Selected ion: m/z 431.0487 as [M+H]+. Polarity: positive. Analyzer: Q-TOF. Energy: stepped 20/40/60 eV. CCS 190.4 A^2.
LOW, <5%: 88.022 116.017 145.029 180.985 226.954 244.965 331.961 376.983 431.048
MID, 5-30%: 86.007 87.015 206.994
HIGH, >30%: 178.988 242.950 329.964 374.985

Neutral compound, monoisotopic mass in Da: 430.0399
Annotate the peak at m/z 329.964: C10H8ClF3NO2S2+
Losses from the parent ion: C4H8 (butene) to 374.985
Elemental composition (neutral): C15H18ClF3N2O3S2
Which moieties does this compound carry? amide; sulfonamide; thioether; benzene ring; trifluoromethyl; aryl chloride
Best-matching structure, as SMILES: CC(C)(C)NC(=O)C1CSCN1S(=O)(=O)c1ccc(Cl)c(C(F)(F)F)c1
